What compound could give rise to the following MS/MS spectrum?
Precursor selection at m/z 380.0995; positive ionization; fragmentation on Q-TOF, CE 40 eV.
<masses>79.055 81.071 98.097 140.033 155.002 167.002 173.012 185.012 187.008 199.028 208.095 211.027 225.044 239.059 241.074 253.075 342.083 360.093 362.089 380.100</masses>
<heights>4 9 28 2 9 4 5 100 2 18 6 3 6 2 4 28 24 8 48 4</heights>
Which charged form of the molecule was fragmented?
[M+H]+
Losses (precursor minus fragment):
H2O (water) to 362.089, FH (hydrogen fluoride) to 360.093
Elemental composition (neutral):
C15H17ClF3N3O3
Translate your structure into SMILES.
O=C(CC(F)(F)F)NCC1CCCN(c2ncc(C(=O)O)cc2Cl)C1
